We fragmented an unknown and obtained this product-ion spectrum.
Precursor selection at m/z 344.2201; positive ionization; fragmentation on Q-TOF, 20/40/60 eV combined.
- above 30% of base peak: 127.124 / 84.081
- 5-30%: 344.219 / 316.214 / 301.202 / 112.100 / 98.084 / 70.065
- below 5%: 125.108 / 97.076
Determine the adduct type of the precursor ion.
[M+H]+
Neutral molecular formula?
C17H25N7O
Connectivity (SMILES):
Cc1ccc(NC(=O)C(C)N2CCN(C)CC2)cc1-n1nnnc1C
